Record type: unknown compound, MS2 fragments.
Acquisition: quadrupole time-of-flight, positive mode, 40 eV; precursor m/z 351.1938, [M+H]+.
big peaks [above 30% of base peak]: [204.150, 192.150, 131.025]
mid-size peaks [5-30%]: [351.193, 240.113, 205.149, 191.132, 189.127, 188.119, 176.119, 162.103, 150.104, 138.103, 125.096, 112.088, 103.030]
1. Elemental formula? C19H22N6O
2. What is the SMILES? CC(C)c1n[nH]c(C2CN(C(=O)c3cnccc3C#N)CC2C2CC2)n1
